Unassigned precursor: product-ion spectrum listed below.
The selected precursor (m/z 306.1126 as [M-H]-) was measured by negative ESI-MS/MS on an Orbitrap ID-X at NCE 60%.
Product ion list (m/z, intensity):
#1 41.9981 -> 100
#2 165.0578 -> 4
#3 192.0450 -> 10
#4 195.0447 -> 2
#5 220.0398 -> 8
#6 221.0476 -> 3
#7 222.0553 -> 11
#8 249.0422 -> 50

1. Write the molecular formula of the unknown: C19H17NO3
2. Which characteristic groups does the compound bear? amide; ketone; benzene ring
3. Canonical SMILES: CC(C)(C)C(=O)Nc1ccc2c(c1)C(=O)C(=O)c1ccccc1-2
